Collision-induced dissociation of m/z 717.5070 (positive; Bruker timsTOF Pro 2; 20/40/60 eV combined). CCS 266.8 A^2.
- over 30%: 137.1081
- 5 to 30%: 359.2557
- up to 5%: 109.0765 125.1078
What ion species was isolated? [2M+H]+
What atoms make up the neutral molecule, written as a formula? C19H30N6O
Write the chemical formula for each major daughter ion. 359.2557 C19H31N6O+; 137.1081 C8H13N2+; 125.1078 C7H13N2+; 109.0765 C6H9N2+
Assigned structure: CCn1nc(C)c(CNCC2CCC(=O)N(C)C2c2cnn(C)c2)c1C
